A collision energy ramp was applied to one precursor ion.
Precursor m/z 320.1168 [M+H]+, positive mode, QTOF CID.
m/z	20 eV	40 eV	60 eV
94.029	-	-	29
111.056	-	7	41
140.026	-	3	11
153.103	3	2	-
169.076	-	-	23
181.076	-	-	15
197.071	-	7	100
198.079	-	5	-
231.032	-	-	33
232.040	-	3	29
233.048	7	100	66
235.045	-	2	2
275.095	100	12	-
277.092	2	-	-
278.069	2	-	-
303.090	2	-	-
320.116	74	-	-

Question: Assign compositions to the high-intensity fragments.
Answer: 275.095 C15H16ClN2O+, 233.048 C12H10ClN2O+, 231.032 C12H8ClN2O+, 140.026 C7H7ClN+, 111.056 C5H7N2O+, 94.029 C5H4NO+
Question: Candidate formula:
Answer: C16H18ClN3O2
Question: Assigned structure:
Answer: CCCOc1cncc(NC(=O)C(N)c2cccc(Cl)c2)c1
